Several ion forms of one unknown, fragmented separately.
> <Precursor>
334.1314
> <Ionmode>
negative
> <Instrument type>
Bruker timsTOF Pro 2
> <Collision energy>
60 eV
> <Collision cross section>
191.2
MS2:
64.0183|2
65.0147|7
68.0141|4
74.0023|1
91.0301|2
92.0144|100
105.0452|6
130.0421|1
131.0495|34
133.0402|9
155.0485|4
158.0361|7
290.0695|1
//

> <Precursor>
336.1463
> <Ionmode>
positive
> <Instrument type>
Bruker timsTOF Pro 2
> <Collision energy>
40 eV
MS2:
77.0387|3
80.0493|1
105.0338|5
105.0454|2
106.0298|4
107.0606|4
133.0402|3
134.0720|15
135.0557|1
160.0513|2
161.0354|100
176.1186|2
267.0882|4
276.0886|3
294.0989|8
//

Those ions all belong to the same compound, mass 335.1387 from 334.1314 as [M-H]-, 335.1390 from 336.1463 as [M+H]+.
Determine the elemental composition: C18H17N5O2. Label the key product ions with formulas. from the [M-H]- precursor, 158.0361 C8H4N3O-, 133.0402 C7H5N2O-, 105.0452 C6H5N2-, 65.0147 C3HN2-. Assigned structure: CC(C)n1ncc2cc(NC(=O)c3cc(-c4ccco4)[nH]n3)ccc21.
